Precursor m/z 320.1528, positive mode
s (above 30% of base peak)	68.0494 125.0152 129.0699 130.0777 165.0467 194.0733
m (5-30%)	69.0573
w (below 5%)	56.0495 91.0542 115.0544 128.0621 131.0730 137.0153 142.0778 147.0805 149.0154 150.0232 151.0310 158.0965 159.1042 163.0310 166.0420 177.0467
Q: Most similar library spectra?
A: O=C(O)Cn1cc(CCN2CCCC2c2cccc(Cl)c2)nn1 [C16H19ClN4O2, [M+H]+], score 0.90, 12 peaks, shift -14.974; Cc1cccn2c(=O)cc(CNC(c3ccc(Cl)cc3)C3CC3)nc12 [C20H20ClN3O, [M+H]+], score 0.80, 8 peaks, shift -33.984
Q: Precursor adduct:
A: [M+H]+
Q: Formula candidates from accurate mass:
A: C17H22ClN3O (+1.2 ppm), C13H23FN3O3P (-1.8 ppm), C15H21N5OS (-3.6 ppm), C15H27ClNO2P (-4.0 ppm), C16H27Cl2NO (-4.5 ppm); 17 CHNOPSFCl formulas within 5 ppm
Q: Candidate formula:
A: C17H22ClN3O
Q: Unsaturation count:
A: 8
Q: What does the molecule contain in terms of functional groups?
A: tertiary amine, benzene ring, pyrrolidine, aryl chloride
Q: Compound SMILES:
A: CC(C)(C)c1nnc(CN2CCCC2c2ccccc2Cl)o1
Q: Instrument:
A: Orbitrap ID-X
Q: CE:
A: NCE 60
